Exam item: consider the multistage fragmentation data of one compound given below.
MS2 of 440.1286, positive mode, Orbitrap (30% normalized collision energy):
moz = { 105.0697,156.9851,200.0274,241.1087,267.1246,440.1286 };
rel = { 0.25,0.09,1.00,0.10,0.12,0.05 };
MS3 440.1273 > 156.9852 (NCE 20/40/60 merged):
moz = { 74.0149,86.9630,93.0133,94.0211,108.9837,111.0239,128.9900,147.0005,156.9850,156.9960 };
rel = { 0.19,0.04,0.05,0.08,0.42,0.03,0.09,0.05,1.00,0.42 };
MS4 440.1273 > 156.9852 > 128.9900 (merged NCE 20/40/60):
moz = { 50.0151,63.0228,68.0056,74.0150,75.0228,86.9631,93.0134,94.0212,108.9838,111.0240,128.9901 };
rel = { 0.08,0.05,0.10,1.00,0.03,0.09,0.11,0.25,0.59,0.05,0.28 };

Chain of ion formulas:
C22H20ClFN5O2+ -(C15H17N5O)-> C7H3ClFO+ -(CO)-> C6H3ClF+
{"adduct": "[M+H]+", "formula": "C22H19ClFN5O2", "smiles": "Cc1cccc(Cn2cnc3c(cnn3CCNC(=O)c3c(F)cccc3Cl)c2=O)c1"}
